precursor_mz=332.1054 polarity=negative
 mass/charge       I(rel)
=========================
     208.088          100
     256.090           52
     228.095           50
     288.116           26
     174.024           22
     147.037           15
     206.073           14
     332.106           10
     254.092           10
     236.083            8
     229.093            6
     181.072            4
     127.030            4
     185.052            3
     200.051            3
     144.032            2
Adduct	[M-H]-
Candidate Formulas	C8H18ClF2N7O3 (-0.3 ppm), C16H16FN3O4 (+0.6 ppm), C17H17F2N3S (+4.7 ppm), C12H25Cl2NO5 (+5.1 ppm), C9H13F2N9O3 (+5.2 ppm); 69 CHNOPSFCl formulas within 10 ppm
Formula	C16H16FN3O4
Smiles	COCC1(C(=O)O)CCCN1C(=O)c1cc(F)cc2nccnc12
Name	1-(7-fluoroquinoxaline-5-carbonyl)-2-(methoxymethyl)pyrrolidine-2-carboxylic acid
Instrument	Bruker timsTOF Pro 2
Collision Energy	stepped 20/40/60 eV
Ccs	171.5
